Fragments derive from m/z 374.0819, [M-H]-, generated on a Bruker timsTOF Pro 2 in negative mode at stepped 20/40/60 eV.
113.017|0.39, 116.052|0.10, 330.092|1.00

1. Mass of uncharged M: 375.0889
2. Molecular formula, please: C17H17N3O5S
3. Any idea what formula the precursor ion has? C17H16N3O5S-
4. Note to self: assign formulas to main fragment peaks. 330.092 C16H16N3O3S-; 116.052 C8H6N-; 113.017 C4H5N2S-
5. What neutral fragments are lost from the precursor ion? CO2 (carbon dioxide) to 330.092
6. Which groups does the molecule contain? carboxylic acid, amide, lactam, methoxy, benzene ring, thiazole
7. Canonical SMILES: COc1ccccc1N1CC(C(=O)NCc2nc(C(=O)O)cs2)CC1=O
